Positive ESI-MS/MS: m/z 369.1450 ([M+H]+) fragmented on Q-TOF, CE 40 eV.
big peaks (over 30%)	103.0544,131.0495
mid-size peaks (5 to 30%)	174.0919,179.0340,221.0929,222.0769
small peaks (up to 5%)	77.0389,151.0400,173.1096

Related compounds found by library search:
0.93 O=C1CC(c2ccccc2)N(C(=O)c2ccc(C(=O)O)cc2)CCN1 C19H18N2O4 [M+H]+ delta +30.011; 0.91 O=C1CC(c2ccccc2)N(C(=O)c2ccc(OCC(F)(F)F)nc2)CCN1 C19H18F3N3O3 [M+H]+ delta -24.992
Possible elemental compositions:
C20H20N2O5 (+1.4 ppm), C16H27F2O3PS (-2.5 ppm), C23H22F2S (-9.0 ppm), C22H22FO2P (+9.7 ppm); 105 CHNOPSFCl formulas within 10 ppm
State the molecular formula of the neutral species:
C20H20N2O5
What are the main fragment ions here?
222.0769 C11H12NO4+; 221.0929 C11H13N2O3+; 179.0340 C9H7O4+; 174.0919 C11H12NO+; 173.1096 C11H13N2+; 131.0495 C9H7O+; 103.0544 C8H7+; 77.0389 C6H5+
Any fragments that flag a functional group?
77.0389 = phenyl
Rings/DBs:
12
SMILES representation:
O=C(c1cccc(OCC(=O)O)c1)N1CCNC(=O)CC1c1ccccc1
